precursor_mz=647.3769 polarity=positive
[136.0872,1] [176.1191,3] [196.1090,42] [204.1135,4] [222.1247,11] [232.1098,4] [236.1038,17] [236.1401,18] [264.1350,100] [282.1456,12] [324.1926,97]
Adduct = [2M+H]+
Formula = C16H25N3O4
Smiles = COC(=O)C1CCc2nnc(C3(OC(C)C)CCOC3)n2CC1
Name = methyl 3-[3-(propan-2-yloxy)oxolan-3-yl]-5H,6H,7H,8H,9H-[1,2,4]triazolo[4,3-a]azepine-7-carboxylate
Instrument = Bruker timsTOF Pro 2
Collision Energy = 60 eV
Ccs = 262.2
